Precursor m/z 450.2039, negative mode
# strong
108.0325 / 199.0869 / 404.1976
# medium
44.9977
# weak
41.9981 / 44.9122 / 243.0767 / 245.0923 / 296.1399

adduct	[M+HCOO]-
formula	C24H27N3O3
precursor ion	C25H28N3O5-
smiles	CC(C)(COCc1ccccc1)NC(=O)Nc1ccc(=O)n(Cc2ccccc2)c1
instrument	Orbitrap ID-X
collision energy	stepped or merged NCE 15/20/60
